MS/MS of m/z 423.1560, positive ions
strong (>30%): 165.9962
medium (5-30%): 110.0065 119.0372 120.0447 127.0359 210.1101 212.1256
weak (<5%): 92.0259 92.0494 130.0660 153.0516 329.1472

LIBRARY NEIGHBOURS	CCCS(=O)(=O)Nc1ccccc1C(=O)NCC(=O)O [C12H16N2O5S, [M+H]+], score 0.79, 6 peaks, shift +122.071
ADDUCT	[M+H]+
CANDIDATE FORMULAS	C21H24F2N2O3S (+2.7 ppm), C15H33Cl2FN4S2 (-4.9 ppm), C13H30Cl2FN6O2P (-9.9 ppm); 204 CHNOPSFCl formulas within 10 ppm
FORMULA	C21H24F2N2O3S
FRAGMENTS	212.1256 C12H16F2N+, 210.1101 C12H14F2N+, 165.9962 C7H4NO2S+, 127.0359 C7H5F2+, 120.0447 C7H6NO+
SMILES	CCS(=O)(=O)Nc1ccccc1C(=O)N1CCC(Cc2ccc(F)c(F)c2)CC1
INSTRUMENT	Bruker timsTOF Pro 2
COLLISION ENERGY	60 eV
CCS	192.9
